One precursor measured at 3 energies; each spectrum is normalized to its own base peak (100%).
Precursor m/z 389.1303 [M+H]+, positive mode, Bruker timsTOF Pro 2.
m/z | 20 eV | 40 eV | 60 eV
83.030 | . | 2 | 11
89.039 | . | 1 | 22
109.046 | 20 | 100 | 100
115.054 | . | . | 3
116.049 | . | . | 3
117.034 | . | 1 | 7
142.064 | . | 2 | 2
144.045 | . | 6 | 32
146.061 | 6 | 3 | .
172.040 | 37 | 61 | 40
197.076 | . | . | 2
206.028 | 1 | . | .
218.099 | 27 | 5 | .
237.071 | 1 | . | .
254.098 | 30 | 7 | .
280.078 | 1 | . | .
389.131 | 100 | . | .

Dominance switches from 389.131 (C23H18FN2O3+) to 109.046 (C7H6F+) across the collision energy range.
{"formula": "C23H17FN2O3", "smiles": "O=C(Nc1cccc(OCc2cccc(F)c2)c1)c1c[nH]c(=O)c2ccccc12"}
